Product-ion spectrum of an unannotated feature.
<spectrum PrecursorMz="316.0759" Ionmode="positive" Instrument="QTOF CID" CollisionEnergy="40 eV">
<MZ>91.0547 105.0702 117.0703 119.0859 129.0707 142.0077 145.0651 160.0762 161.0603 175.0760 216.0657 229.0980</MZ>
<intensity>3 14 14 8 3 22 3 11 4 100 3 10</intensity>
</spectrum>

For [M+H]+ the neutral molecule weighs 316.0759 - 1.0073 = 315.0686.
10 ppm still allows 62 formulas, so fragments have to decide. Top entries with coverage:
C12H14FN3O4S -0.9 ppm, 100%
C13H18NO4PS -2.5 ppm, 100%
C15H13N3O3S +2.7 ppm, 100%
C11H12F2N5O2P -3.3 ppm, 100%
Tie-break: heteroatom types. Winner C15H13N3O3S (+2.7 ppm, RDBE 11); runner-up C12H14FN3O4S needs more element kinds.
Main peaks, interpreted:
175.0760 C11H11O2+, loss of C4H3N3OS
161.0603 C10H9O2+, loss of C5H5N3OS
160.0762 C10H10NO+, loss of C5H4N2O2S
142.0077 C4H4N3OS+, loss of C11H10O2
129.0707 C10H9+, loss of C5H5N3O3S
117.0703 C9H9+, loss of C6H5N3O3S
Substructure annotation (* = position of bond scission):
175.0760 *c1cc(=O)c2c(C)cc(C)cc2o1
142.0077 *C(=O)Nc1nnc(C)s1
With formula C15H13N3O3S, the structure that explains the spectrum is Cc1cc(C)c2c(=O)cc(C(=O)Nc3nnc(C)s3)oc2c1.
